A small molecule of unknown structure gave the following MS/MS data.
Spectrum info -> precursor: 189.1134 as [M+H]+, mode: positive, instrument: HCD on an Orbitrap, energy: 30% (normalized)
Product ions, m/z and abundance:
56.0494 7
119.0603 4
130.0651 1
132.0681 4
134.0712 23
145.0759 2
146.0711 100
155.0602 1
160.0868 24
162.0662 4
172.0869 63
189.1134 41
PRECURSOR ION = C10H13N4+
FORMULA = C10H12N4
RDBE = 7
SMILES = NC1CN(c2nc3ccccc3[nH]2)C1
